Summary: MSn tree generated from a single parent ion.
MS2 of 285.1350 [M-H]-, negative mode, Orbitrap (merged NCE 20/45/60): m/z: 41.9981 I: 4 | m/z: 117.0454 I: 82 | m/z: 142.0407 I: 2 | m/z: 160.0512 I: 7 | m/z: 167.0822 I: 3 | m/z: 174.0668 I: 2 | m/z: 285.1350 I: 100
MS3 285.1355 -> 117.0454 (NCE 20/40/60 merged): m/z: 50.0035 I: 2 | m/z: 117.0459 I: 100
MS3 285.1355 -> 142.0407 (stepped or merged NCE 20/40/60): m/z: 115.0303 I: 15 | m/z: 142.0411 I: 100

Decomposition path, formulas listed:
C15H17N4O2- -(C8H12N2O2)-> C7H5N2-
C15H17N4O2- -(C7H13NO2)-> C8H4N3-
Question: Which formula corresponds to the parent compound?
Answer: C15H18N4O2
Question: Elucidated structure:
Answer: [nH]1ccc2nc(C(=O)NC3CCCC3C(=O)NC)ccc12
